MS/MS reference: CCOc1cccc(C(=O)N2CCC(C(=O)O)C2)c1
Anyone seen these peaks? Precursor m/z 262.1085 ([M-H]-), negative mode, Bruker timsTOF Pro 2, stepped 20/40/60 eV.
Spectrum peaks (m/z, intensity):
92.0268 70
121.0662 72
164.0718 230
218.1188 999
262.1089 634
CCS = 173.5
